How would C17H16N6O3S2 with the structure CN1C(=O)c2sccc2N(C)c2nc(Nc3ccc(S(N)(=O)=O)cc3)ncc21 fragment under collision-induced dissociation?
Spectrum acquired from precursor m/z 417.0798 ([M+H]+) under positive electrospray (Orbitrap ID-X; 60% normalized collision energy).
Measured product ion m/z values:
MAJOR: 220.0540. MODERATE: 140.0162 [C6H6NOS+] / 205.0304 / 206.0382 [C9H8N3OS+] / 210.0333 / 232.0290 [C9H6N5OS+] / 279.0702 [C15H11N4S+]. MINOR: 310.0891 [C16H14N4OS+].
